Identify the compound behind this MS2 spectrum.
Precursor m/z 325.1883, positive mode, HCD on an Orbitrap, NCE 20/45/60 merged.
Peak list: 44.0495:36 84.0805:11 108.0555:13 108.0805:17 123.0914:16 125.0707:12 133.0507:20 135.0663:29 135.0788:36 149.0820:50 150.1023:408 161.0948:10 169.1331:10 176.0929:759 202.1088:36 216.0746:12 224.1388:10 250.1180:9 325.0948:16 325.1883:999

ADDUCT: [M+H]+
FORMULA: C16H20N8
GROUPS: aniline nitrogen, piperazine, imidazole, pyrimidine
SMILES: CCc1cnc(N2CCN(c3ncnc4c3ncn4C)CC2)nc1
